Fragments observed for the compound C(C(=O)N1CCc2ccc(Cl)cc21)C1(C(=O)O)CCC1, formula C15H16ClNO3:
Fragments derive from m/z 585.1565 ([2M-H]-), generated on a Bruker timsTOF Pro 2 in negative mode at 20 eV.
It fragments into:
292.0737 : 1.00
139.0400 : 0.30
111.0071 : 0.03
152.0261 : 0.02
CCS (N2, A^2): 227.5
